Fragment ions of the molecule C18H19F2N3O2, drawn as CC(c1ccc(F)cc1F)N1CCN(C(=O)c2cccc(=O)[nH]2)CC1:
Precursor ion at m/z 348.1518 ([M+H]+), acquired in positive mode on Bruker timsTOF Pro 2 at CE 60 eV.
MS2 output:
101.039 100 C8H5+
121.045 70 C8H6F+
94.029 48
141.051 46 C8H7F2+
75.024 14
129.045 12 C8H5N2+
122.024 5 C6H4NO2+
115.036 4 C6H5F2+
165.066 4 C8H9N2O2+
74.016 4
66.035 3
91.055 2
112.040 2
